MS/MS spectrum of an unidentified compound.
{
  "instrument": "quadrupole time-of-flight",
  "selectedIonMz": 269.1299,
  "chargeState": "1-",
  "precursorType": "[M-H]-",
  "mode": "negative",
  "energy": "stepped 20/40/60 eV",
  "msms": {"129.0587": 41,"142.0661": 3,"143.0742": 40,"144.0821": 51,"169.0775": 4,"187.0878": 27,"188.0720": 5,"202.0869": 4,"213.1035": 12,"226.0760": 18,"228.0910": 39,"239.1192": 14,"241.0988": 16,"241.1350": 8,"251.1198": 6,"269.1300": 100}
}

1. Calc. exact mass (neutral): 270.1368
2. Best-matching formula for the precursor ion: C16H17N2O2-
3. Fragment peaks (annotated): 228.0910 C13H12N2O2-, 187.0878 C11H11N2O-, 144.0821 C10H10N-, 143.0742 C10H9N-, 129.0587 C9H7N-
4. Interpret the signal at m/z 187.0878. C11H11N2O-
5. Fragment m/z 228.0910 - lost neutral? C3H5
6. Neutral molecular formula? C16H18N2O2
7. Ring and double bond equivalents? 9
8. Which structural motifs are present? amide, benzene ring, indole
9. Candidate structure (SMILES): CCc1cccc2[nH]c(C(=O)NC34COCC3C4)cc12
